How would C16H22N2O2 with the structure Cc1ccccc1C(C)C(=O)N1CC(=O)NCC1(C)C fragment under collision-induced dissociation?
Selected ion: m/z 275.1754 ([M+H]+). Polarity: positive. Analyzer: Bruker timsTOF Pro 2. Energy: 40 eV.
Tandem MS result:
strong (>30%): 119.086 [C9H11+]
medium (5-30%): 72.081 [C4H10N+] 91.055 [C7H7+] 117.070 [C9H9+]
weak (<5%): 84.081 [C5H10N+] 103.054 [C8H7+] 129.103 [C6H13N2O+]
